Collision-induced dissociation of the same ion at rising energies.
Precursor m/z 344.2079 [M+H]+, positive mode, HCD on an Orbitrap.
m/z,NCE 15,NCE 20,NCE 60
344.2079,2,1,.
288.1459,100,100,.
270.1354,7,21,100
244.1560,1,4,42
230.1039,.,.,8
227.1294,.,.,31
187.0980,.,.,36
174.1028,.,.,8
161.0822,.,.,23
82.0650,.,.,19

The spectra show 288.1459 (C14H18N5O2+) as the strongest signal at low energy, with 270.1354 (C14H16N5O+) taking its place at high energy.
Key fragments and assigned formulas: 288.1459 C14H18N5O2+; 270.1354 C14H16N5O+; 244.1560 C13H18N5+; 227.1294 C13H15N4+; 187.0980 C10H11N4+; 161.0822 C8H9N4+; 82.0650 C5H8N+. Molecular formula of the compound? C18H25N5O2. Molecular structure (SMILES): CC(C)(C)OC(=O)N1CCC(c2nnc3ccc(C4CC4)nn23)CC1.
